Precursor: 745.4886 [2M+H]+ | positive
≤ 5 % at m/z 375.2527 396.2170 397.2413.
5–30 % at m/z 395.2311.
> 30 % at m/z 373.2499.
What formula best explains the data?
C22H32N2O3
Instrument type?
Bruker timsTOF Pro 2
CE:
20 eV
CCS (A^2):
282.5
